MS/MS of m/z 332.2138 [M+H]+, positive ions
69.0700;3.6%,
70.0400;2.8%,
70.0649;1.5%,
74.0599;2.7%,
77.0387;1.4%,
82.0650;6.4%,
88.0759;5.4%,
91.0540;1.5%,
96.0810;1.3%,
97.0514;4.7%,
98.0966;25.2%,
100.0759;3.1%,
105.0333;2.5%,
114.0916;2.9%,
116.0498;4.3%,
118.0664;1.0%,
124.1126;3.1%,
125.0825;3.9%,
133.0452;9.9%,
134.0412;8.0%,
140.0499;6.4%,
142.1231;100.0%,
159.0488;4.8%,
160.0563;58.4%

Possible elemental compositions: C19H26FN3O (+1.6 ppm), C16H27F2N3O2 (-1.8 ppm), C19H29N3S (-5.1 ppm); 16 CHNOPSFCl formulas within 10 ppm. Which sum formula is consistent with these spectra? C19H26FN3O. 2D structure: CN(Cc1ccc(F)c2cccnc12)CC1CCN(CCO)CC1. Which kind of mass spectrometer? Bruker timsTOF Pro 2. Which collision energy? 60 eV. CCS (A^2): 176.7.
